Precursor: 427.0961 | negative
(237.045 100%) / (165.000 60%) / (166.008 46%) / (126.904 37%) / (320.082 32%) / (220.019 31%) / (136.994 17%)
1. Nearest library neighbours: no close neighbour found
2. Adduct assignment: [M+Cl]-
3. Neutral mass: 392.1267
4. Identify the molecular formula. C16H20N6O4S
5. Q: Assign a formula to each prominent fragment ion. 320.082 C13H14N5O3S-, 237.045 C9H9N4O2S-, 220.019 C9H6N3O2S-, 166.008 C6H4N3OS-
6. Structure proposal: CC(Sc1nnc(-c2ccco2)n1CCC(N)=O)C(=O)NC(=O)NC1CC1
7. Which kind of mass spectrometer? Orbitrap ID-X, MSn scans merged into one pseudo-MS2
8. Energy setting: NCE 15/20/40/60 merged
